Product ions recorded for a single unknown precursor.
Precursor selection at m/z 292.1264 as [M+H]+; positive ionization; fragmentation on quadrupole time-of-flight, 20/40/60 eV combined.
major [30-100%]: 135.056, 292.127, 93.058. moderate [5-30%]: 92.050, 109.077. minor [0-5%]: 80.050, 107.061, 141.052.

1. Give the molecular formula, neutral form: C15H15F2N3O
2. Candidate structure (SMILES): c1ccc(CCNC(=O)NCc2cccnc2)c(F)c1F
3. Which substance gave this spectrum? 3-[2-(2,3-difluorophenyl)ethyl]-1-[(pyridin-3-yl)methyl]urea
